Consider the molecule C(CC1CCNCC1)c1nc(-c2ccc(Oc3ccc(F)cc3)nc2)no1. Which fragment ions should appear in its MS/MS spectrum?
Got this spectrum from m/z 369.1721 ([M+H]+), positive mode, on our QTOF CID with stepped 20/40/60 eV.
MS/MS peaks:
1) 369.1731|100 C20H22FN4O2+
2) 230.0733|57 C12H9FN3O+
3) 122.0976|25
4) 140.1081|15
5) 118.0411|8
6) 93.0706|5
7) 96.0825|4 C6H10N+
8) 95.0863|4 C7H11+
CCS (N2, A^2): 198.2
